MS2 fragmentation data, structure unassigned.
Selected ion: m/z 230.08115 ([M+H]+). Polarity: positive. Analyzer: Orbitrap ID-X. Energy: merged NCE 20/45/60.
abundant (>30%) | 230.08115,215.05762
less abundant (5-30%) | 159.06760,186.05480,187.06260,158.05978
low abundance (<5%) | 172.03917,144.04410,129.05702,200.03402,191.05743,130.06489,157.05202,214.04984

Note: [M+H]+ assumed; M = 230.08115 - 1.0073 = 229.0739 Da.
A 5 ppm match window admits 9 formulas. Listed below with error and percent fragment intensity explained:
C13H11NO3 -0.1 ppm, 100%
C11H13F2NS +0.9 ppm, 51%
C5H13ClFN5O2 -1.3 ppm, 70%
C6H11N7OS -3.1 ppm, 41%
C7H12N5O2P +4.4 ppm, 46%
Fragment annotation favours C13H11NO3, with a -0.1 ppm error and RDBE of 9.
Reading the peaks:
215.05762 C12H9NO3+, loss of a methyl radical (CH3)
187.06260 C11H9NO2+, loss of C2H3O
186.05480 C11H8NO2+, loss of C2H4O
172.03917 C10H6NO2+, loss of C3H6O
158.05978 C10H8NO+, loss of C3H4O2
Our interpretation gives Evolitrine (C13H11NO3): c12nc3cc(OC)ccc3c(OC)c1cco2
What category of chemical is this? Quinolines and derivatives
